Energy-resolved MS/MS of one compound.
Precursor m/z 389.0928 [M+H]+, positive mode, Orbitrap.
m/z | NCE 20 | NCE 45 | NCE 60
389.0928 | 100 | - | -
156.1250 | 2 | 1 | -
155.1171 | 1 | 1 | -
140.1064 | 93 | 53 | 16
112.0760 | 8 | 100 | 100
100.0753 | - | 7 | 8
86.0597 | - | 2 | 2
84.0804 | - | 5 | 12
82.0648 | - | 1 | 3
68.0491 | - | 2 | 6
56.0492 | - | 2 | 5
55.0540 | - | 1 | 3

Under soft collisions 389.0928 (C16H22ClN2O5S+) leads; under hard collisions 112.0760 (C6H10NO+) leads.
{"fragments": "140.1064 C8H14NO+, 112.0760 C6H10NO+, 84.0804 C5H10N+", "formula": "C16H21ClN2O5S", "smiles": "c1(C(=O)O)cc(Cl)c(C)c(S(=O)(=O)NCC2(N3CCOCC3)CC2)c1"}
